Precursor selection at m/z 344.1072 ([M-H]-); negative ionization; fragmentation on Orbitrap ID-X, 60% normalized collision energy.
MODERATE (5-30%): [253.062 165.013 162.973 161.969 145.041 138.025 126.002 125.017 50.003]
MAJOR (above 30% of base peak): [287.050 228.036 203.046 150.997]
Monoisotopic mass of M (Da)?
345.1147
Parent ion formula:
C17H18N3O3S-
Neutral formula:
C17H19N3O3S
Rings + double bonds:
10
Chemical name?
METHYL 4-({5-ETHYL-4H,5H,6H,7H-[1,3]THIAZOLO[5,4-C]PYRIDIN-2-YL}CARBAMOYL)BENZOATE
Structure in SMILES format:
CCN1CCc2nc(NC(=O)c3ccc(C(=O)OC)cc3)sc2C1
